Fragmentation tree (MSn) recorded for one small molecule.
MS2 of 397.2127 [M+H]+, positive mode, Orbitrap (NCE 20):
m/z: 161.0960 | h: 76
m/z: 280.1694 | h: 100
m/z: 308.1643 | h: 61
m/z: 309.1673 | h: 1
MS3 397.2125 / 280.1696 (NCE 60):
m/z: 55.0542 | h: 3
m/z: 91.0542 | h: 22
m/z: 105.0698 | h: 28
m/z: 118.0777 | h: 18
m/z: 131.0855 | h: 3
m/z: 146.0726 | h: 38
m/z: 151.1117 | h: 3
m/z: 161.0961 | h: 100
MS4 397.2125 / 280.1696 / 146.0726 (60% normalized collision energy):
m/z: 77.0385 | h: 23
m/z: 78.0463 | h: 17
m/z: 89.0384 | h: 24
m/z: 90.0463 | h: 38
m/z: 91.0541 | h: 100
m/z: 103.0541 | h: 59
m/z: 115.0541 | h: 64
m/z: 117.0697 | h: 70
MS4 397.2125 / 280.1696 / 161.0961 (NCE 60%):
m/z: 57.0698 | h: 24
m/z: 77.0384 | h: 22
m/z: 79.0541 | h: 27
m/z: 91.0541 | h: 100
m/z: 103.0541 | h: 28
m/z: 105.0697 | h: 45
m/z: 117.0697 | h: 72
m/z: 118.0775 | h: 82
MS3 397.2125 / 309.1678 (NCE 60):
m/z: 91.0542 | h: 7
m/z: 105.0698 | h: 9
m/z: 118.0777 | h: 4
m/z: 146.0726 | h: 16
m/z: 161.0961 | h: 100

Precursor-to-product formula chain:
C23H29N2O4+, minus C4H7NO3 gives C19H22NO+, minus C9H12N gives C10H10O+
C23H29N2O4+, minus C4H7NO3 gives C19H22NO+, minus C8H9N gives C11H13O+
1. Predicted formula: C23H28N2O4
2. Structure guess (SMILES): C(C)(C)(C)c1ccc(C(=O)NC(Cc2ccccc2)C(=O)NCC(=O)OC)cc1
